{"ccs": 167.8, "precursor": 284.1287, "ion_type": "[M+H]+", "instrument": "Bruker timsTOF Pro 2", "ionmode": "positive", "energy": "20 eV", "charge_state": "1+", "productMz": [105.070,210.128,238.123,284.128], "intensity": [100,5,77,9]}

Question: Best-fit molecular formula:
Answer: C17H17NO3
Question: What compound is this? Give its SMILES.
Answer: Cc1ccc(CC(=O)Nc2cccc(CC(=O)O)c2)cc1
